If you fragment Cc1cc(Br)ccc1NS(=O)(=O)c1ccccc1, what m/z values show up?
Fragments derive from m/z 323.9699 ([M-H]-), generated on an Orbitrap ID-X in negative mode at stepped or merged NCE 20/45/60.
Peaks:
>30% at m/z 63.962 [O2S-], 141.001 [C6H5O2S-], 323.970 [C13H11BrNO2S-].
5-30% at m/z 78.918 [Br-], 93.034.
